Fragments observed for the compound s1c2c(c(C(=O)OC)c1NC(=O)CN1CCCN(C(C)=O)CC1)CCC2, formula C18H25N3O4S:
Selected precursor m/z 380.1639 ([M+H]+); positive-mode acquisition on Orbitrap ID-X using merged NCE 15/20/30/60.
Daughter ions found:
intense, above 30% of base peak | 112.075 [C6H10NO+], 155.118 [C8H15N2O+], 380.164 [C18H26N3O4S+]
moderate, 5-30% | 58.065 [C3H8N+], 70.065 [C4H8N+], 100.075 [C5H10NO+], 113.107 [C6H13N2+], 348.138 [C17H22N3O3S+]
faint, below 5% | 56.049 [C3H6N+], 178.032 [C9H8NOS+]
